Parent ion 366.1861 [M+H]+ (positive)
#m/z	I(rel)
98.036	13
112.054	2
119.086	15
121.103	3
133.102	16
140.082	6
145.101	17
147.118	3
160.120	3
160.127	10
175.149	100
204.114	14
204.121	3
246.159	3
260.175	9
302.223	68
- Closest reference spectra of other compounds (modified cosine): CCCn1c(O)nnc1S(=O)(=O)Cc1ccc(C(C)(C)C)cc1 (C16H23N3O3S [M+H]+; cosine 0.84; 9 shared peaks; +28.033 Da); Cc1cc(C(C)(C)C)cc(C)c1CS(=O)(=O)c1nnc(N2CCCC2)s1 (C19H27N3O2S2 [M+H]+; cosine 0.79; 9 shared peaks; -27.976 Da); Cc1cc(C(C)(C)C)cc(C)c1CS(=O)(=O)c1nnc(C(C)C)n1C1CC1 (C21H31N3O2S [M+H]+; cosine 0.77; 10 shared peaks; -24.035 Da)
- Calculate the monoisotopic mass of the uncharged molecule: 365.1773
- Formulas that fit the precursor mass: C18H24F5NO (+2.8 ppm), C18H27N3O3S (+4.1 ppm), C18H30ClF2NS (+9.0 ppm); 48 CHNOPSFCl formulas within 10 ppm
- Empirical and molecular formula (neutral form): C18H27N3O3S
- What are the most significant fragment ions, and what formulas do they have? 175.149 C13H19+, 145.101 C11H13+, 119.086 C9H11+, 98.036 C3H4N3O+
- Double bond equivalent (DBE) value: 7
- Identify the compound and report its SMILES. CCCn1c(O)nnc1S(=O)(=O)Cc1c(C)cc(C(C)(C)C)cc1C
- Identified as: 5-[(4-tert-butyl-2,6-dimethylphenyl)methanesulfonyl]-4-propyl-4H-1,2,4-triazol-3-ol
- Instrument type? Bruker timsTOF Pro 2
- Collision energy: stepped 20/40/60 eV
- CCS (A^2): 186.0
